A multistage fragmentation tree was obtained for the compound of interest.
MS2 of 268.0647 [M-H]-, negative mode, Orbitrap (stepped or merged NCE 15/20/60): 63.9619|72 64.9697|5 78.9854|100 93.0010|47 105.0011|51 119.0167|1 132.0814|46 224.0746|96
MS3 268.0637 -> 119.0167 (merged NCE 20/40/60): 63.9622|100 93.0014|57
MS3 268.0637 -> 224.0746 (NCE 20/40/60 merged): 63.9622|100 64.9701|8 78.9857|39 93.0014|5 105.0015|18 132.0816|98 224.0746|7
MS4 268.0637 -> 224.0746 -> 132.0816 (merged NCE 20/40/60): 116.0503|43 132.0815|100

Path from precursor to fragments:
C12H14NO4S- -(C8H7NO2)-> C4H7O2S-
C12H14NO4S- -(CO2)-> C11H14NO2S- -(C2H4O2S)-> C9H10N-
{"formula": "C12H15NO4S", "smiles": "O=C(O)C(c1ccccc1)N1CCS(=O)(=O)CC1"}
